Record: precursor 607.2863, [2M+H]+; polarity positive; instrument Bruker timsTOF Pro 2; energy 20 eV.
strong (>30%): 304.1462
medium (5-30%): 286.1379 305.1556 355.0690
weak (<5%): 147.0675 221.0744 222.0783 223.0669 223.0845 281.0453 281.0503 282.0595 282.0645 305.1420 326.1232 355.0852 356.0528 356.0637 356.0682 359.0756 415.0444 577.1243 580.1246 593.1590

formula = C16H18FN3O2
smiles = c1ccc2c(=O)[nH]c(C(=O)N3CC(F)CC3CNC)cc2c1
name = 3-[(2S,4S)-4-fluoro-2-[(methylamino)methyl]pyrrolidine-1-carbonyl]-1,2-dihydroisoquinolin-1-one
